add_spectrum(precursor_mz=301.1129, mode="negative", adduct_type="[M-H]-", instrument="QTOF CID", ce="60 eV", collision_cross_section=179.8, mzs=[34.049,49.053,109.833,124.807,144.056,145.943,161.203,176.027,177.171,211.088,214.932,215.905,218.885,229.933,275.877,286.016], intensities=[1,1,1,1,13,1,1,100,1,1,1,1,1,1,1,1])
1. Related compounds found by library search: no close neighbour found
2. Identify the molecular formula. C15H18N4OS
3. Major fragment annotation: 176.027 C8H6N3S-
4. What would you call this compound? 1-cyclohexyl-3-(3-phenyl-1,2,4-thiadiazol-5-yl)urea
5. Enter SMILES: O=C(Nc1nc(-c2ccccc2)ns1)NC1CCCCC1
